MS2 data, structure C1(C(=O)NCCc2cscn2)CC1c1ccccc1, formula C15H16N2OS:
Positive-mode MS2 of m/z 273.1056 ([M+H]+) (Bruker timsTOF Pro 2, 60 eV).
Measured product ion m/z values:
strong (>30%): 91.055 [C7H7+] 115.055 [C9H7+] 127.055 [C10H7+]
medium (5-30%): 77.040 [C6H5+] 101.040 [C8H5+] 112.022 [C5H6NS+] 117.071 [C9H9+] 126.047 [C10H6+]
CCS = 168.6
